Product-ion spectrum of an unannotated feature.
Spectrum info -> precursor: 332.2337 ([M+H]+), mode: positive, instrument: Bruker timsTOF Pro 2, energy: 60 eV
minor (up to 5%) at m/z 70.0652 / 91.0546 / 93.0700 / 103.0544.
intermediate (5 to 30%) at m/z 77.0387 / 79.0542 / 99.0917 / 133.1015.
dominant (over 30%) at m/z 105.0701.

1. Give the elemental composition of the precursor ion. C19H30N3O2+
2. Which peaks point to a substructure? 77.0387 = phenyl
3. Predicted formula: C19H29N3O2
4. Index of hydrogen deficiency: 7
5. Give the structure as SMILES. CCNC(=O)CN1CCN(C(=O)C(C)(C)c2ccccc2C)CC1
